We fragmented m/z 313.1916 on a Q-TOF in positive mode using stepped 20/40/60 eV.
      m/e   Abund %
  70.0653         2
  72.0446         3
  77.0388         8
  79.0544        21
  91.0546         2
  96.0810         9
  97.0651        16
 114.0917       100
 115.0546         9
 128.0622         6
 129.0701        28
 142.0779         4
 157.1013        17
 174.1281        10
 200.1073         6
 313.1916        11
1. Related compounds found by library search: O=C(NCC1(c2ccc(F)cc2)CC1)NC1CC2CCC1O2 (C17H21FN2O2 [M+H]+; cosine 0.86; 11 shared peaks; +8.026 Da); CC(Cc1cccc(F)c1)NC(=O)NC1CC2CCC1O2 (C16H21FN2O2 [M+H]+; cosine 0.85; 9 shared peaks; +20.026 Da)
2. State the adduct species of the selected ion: [M+H]+
3. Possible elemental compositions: C19H24N2O2 (+1.7 ppm), C13H26F2N2O4 (-5.6 ppm), C12H29FN4S2 (+8.2 ppm), C17H23F3N2 (+9.6 ppm), C14H22F2N6 (-9.9 ppm); 26 CHNOPSFCl formulas within 10 ppm
4. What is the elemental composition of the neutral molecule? C19H24N2O2
5. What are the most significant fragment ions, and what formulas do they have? 157.1013 C12H13+; 129.0701 C10H9+; 114.0917 C6H12NO+; 97.0651 C6H9O+; 79.0544 C6H7+
6. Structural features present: urea; benzene ring
7. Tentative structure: C1(NC(=O)NCC2CC23CCc2ccccc23)CC2CCC1O2
